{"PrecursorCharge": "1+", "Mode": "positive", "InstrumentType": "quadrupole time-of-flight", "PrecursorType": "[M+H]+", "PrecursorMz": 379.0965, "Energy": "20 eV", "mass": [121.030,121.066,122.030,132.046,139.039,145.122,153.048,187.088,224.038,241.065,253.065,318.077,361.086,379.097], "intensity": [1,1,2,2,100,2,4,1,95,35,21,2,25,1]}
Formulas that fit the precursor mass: C17H15F5O4 (+0.5 ppm), C17H18N2O6S (+1.8 ppm), C20H20F2OS2 (-8.3 ppm), C13H19F5N2OS2 (+8.8 ppm); 165 CHNOPSFCl formulas within 10 ppm
Elemental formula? C17H18N2O6S
How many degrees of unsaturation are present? 10
Translate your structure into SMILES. Cc1oc(CNC(=O)c2cccc(N3CCCS3(=O)=O)c2)cc1C(=O)O
Name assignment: 5-({[3-(1,1-dioxo-1lambda6,2-thiazolidin-2-yl)phenyl]formamido}methyl)-2-methylfuran-3-carboxylic acid
